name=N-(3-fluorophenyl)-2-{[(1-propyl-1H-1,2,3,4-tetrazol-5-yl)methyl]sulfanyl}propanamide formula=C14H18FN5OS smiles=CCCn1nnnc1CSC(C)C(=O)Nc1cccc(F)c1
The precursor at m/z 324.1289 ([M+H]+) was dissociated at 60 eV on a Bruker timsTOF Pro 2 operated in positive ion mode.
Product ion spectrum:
intense (>30%): 124.056, 73.011
moderate (5-30%): 88.022, 138.072, 69.045, 95.030, 112.056, 97.045, 100.022, 111.049, 96.037, 146.041, 85.051, 77.039, 91.054, 136.056, 164.051, 74.006, 143.039, 92.050
Ion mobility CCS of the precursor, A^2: 176.5
